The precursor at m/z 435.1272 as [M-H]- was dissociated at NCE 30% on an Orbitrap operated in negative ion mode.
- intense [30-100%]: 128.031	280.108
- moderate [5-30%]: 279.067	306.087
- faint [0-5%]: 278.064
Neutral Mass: 436.1347
Formula: C23H18F2N4O3
Fragments: 306.087 C17H12N3O3-; 280.108 C16H14N3O2-
Groups: methoxy, urea, benzene ring, pyrimidine, aryl fluoride
Smiles: COc1ccc(-n2c(C)nc3ccc(NC(=O)Nc4cc(F)ccc4F)cc3c2=O)cc1
